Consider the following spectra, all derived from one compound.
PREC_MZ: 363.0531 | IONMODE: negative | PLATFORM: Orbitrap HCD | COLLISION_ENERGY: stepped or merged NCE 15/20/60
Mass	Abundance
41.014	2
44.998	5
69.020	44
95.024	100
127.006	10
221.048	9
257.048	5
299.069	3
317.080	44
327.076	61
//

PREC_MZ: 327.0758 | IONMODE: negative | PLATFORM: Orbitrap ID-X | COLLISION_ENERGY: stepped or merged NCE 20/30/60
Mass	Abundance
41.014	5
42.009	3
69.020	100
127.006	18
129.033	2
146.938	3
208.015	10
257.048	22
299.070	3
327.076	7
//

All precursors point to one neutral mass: 328.0837 from 363.0531 as [M+Cl]-; 328.0831 from 327.0758 as [M-H]-.
{"formula": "C15H13ClN6O", "fragments": "from the [M-H]- precursor, 127.006 C5H4ClN2-; 69.020 CHN4-", "smiles": "O=C(Nc1ccc(Cl)cn1)C(Cc1ccccc1)n1cnnn1"}
